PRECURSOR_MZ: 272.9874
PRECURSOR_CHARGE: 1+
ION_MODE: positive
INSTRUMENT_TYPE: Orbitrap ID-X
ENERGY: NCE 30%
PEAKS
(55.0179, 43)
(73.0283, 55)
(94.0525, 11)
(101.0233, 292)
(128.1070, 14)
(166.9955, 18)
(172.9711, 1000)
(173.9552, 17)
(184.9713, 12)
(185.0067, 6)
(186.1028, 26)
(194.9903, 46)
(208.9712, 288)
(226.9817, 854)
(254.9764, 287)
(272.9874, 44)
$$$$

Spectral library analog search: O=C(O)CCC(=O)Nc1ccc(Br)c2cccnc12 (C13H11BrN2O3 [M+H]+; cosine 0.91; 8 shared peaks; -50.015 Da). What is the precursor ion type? [M+H]+. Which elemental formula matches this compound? C9H9BrN2O3. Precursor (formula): C9H10BrN2O3+. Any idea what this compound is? Bikinin. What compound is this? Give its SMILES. O=C(O)CCC(=O)Nc1ccc(Br)cn1.
